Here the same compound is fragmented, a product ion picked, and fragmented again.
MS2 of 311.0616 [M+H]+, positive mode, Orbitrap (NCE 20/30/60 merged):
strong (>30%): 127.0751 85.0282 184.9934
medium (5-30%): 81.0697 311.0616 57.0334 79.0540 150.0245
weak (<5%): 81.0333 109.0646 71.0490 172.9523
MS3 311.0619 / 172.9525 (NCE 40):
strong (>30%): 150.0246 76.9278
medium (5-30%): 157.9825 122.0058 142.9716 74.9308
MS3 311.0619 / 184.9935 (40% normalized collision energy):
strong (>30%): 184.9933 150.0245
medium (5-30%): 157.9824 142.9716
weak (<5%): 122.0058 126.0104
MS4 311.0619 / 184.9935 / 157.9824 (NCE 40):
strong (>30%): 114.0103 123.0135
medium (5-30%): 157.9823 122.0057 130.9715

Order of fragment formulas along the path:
C14H16ClN2O2S+, minus C7H10O2 gives C7H6ClN2S+, minus CHN gives C6H5ClNS+
FORMULA: C14H15ClN2O2S
SMILES: O=C(CCC1CCCO1)Nc1nc2ccc(Cl)cc2s1
